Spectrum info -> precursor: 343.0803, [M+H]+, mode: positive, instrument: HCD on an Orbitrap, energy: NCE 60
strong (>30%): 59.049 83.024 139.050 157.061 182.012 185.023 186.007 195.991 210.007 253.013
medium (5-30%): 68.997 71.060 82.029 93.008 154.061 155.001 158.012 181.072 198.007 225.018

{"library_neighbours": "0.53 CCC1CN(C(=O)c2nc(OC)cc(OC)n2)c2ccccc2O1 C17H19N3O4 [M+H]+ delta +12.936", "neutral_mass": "342.0731", "candidate_formulas": "C13H15ClN4O5 (-0.2 ppm), C13H16FN4O2PS (+4.3 ppm), C15H14F3N2O2P (-4.3 ppm); 57 CHNOPSFCl formulas within 5 ppm", "formula": "C13H15ClN4O5", "precursor_ion": "C13H16ClN4O5+", "fragments": "253.013 C9H6ClN4O3+, 155.001 C6H4ClN2O+, 139.050 C6H7N2O2+, 93.008 C4HN2O+, 59.049 C3H7O+", "name": "4-chloro-2-(4,6-dimethoxy-2-pyrimidinyl)-5-(2-methoxyethoxy)-3(2H)-pyridazinone", "smiles": "COCCOc1cnn(-c2nc(OC)cc(OC)n2)c(=O)c1Cl"}
